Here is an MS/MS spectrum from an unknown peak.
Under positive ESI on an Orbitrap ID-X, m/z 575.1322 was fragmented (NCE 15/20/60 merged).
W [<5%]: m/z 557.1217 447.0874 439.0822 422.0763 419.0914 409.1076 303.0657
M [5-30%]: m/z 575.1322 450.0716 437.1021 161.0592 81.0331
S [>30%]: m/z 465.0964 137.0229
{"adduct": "[M+H-H2O]+", "formula": "C34H24O10", "smiles": "c1c(O)ccc(C23Oc4cc(-c5cc6ccc(O)cc6o5)cc(O)c4C4C(=O)C5(C)CC(c6ccc(O)cc6O5)C42O3)c1O", "name": "Mulberrofuran q", "main_family": "Moraceae"}
